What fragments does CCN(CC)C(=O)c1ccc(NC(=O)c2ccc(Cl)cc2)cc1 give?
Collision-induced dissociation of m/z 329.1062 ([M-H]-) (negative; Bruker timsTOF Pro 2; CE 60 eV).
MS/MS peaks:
above 30% of base peak at m/z 111.001 [C6H4Cl-], 118.031 [C7H4NO-], 229.030.
5-30% at m/z 117.022, 285.045.
